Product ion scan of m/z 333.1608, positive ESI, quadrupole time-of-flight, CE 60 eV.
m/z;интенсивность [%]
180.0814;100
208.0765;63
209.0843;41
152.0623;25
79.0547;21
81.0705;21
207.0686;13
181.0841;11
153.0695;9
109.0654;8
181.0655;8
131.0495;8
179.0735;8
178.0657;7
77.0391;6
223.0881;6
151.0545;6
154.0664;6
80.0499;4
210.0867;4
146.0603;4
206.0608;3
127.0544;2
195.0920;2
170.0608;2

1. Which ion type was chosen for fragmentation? [M+H]+
2. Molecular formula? C21H20N2O2
3. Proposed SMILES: O=C(NC(c1cccnc1)c1cc2ccccc2o1)C1C2CCCC21
